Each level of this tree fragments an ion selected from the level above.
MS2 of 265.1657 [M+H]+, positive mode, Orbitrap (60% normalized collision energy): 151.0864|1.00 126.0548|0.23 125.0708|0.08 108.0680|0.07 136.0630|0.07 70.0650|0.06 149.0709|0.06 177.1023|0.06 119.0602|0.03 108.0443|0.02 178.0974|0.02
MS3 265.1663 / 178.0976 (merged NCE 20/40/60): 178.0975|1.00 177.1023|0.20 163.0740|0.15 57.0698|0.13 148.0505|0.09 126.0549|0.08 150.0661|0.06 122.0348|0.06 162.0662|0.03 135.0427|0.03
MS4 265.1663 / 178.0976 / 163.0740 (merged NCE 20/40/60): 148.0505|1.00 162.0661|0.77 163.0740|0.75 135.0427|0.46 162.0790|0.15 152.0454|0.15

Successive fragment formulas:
C13H21N4O2+, minus C4H9NO gives C9H12N3O+, minus CH3 gives C8H9N3O+
Write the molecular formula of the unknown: C13H20N4O2. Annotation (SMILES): N1(C(=O)NCC)CCN(c2cc(OC)ccn2)CC1.
